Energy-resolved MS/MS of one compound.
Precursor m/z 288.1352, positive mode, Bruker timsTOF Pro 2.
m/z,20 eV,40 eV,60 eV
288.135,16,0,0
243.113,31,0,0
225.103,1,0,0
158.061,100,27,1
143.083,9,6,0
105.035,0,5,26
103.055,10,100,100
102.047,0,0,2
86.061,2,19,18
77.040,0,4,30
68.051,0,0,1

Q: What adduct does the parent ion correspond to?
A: [M+H]+
Q: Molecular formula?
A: C15H17N3O3
Q: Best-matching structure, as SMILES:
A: C(N)(=O)C1CC(O)CN1Cc1ncc(-c2ccccc2)o1
Q: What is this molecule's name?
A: 4-hydroxy-1-[(5-phenyl-1,3-oxazol-2-yl)methyl]pyrrolidine-2-carboxamide
